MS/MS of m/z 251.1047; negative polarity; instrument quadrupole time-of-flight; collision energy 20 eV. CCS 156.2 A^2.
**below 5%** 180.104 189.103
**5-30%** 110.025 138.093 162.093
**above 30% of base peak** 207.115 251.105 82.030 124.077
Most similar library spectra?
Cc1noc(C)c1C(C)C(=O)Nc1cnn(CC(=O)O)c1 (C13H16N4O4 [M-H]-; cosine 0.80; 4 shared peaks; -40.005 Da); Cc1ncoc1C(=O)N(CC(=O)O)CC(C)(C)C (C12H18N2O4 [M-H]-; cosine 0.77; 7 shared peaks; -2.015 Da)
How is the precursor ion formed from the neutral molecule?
[M-H]-
So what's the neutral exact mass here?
252.1110
State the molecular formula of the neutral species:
C12H16N2O4
Deduce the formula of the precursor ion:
C12H15N2O4-
Identify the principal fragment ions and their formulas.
207.115 C11H15N2O2-; 189.103 C11H13N2O-; 180.104 C10H14NO2-; 138.093 C8H12NO-; 124.077 C7H10NO-; 110.025 C5H4NO2-; 82.030 C4H4NO-
Detected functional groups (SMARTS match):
carboxylic acid, amide, piperidine
In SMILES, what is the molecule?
Cc1ncoc1C(=O)N1CCCC(C)C1C(=O)O
